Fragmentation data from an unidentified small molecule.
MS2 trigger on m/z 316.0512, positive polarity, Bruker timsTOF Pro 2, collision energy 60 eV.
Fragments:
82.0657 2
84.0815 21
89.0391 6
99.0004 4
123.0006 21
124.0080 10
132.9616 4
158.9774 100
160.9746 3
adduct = [M+H]+
precursor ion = C14H16Cl2NO3+
fragments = 158.9774 C7H5Cl2+, 124.0080 C7H5Cl+, 123.0006 C7H4Cl+, 89.0391 C7H5+, 84.0815 C5H10N+
formula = C14H15Cl2NO3
groups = carboxylic acid; amide; benzene ring; pyrrolidine; aryl chloride
smiles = CC1(C(=O)O)CCN(C(=O)Cc2ccc(Cl)c(Cl)c2)C1
